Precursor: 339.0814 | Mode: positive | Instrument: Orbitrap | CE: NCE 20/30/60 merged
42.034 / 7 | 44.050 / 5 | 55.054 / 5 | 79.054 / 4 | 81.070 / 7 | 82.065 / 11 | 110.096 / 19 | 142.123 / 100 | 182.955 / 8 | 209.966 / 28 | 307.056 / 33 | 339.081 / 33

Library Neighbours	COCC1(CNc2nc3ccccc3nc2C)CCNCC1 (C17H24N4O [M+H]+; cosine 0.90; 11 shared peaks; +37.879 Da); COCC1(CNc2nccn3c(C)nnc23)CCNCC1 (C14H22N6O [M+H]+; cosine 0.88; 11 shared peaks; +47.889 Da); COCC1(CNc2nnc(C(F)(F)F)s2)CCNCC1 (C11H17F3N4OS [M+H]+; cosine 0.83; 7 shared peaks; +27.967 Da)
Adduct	[M+H]+
Formula	C14H19BrN4O
Smiles	COCC1(CNc2ncc(Br)cc2C#N)CCNCC1
